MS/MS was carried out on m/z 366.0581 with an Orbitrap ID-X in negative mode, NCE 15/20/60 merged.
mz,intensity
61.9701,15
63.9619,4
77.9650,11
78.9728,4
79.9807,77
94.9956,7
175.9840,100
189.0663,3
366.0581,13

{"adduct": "[M-H]-", "candidate_formulas": "C16H10FN7OS (+0.6 ppm), C10H15ClF5N5S (-0.8 ppm), C7H14Cl2F3N9O (+0.9 ppm), C15H17N3O4S2 (-1.8 ppm), C9H23Cl2N5O2S2 (-4.5 ppm); 68 CHNOPSFCl formulas within 5 ppm", "formula": "C15H17N3O4S2", "precursor_ion": "C15H16N3O4S2-", "fragments": "175.9840 C5H6NO2S2-; 79.9807 H2NO2S-; 61.9701 NOS-", "smiles": "CCNC(=O)c1ccc(NC(=O)Cc2ccc(S(N)(=O)=O)s2)cc1"}
